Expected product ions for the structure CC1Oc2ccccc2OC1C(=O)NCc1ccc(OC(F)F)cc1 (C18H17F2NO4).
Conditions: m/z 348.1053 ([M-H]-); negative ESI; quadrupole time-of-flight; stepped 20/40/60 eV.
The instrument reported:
108.021 (73, C6H4O2-), 109.030 (100, C6H5O2-), 149.063 (11), 240.084 (11, C12H12F2NO2-), 264.084 (11), 276.084 (43, C15H12F2NO2-), 304.081 (7, C16H12F2NO3-), 348.106 (25, C18H16F2NO4-)
Collision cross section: 193.8
